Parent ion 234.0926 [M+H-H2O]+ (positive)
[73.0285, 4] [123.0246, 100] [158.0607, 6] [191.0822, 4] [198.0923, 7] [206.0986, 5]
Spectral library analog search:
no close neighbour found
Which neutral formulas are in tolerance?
C13H14FNO3 (+0.5 ppm), C11H16F3NS (+1.3 ppm), C10H15F2NO4 (-4.1 ppm); 8 CHNOPSFCl formulas within 5 ppm
Proposed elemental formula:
C13H14FNO3
Fragmentation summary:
206.0986 C12H13FNO+; 198.0923 C10H13FNO2+; 123.0246 C7H4FO+; 73.0285 C3H5O2+
Structure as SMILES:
N1(C(=O)c2ccc(F)cc2)CCCC(C(=O)O)C1
Best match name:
1-(4-fluorobenzoyl)piperidine-3-carboxylic Acid
Instrument:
Orbitrap ID-X
CE:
NCE 30%
